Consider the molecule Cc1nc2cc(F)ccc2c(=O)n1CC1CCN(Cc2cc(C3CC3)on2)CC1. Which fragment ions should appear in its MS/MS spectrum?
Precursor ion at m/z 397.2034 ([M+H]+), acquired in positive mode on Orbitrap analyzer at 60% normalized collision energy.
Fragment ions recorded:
strong (>30%): 110.0960 [C7H12N+] 219.1492 [C13H19N2O+]
medium (5-30%): 44.0492 [C2H6N+] 67.0538 [C5H7+] 70.0647 [C4H8N+] 81.0694 [C6H9+] 82.0646 [C5H8N+] 98.0960 [C6H12N+] 122.0596 [C7H8NO+] 245.1085 [C14H14FN2O+] 288.1514
